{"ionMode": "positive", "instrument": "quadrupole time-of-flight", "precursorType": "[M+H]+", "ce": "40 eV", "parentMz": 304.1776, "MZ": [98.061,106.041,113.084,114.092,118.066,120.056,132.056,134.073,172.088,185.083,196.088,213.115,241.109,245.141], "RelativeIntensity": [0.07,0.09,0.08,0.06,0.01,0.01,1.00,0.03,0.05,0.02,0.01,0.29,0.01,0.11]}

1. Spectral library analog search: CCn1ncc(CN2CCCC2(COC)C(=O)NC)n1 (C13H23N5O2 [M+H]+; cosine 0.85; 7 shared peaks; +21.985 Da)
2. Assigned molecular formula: C15H21N5O2
3. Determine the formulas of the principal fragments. 245.141 C13H17N4O+, 213.115 C12H13N4+, 172.088 C10H10N3+, 132.056 C7H6N3+, 114.092 C6H12NO+, 98.061 C5H8NO+
4. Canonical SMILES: CNC(=O)C1(COC)CCCN1Cc1cn2cccnc2n1
